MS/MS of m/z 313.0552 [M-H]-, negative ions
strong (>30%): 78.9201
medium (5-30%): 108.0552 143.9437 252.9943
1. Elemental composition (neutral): C13H19BrN2O2
2. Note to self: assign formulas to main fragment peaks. 252.9943 C10H10BrN2O-; 143.9437 C4H3BrN-; 108.0552 C7H8O-
3. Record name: 1-(4-bromo-1H-pyrrole-2-carbonyl)-3-propoxypiperidine
4. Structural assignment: CCCOC1CCCN(C(=O)c2cc(Br)c[nH]2)C1
5. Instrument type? Bruker timsTOF Pro 2
6. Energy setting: 60 eV
7. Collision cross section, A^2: 167.1
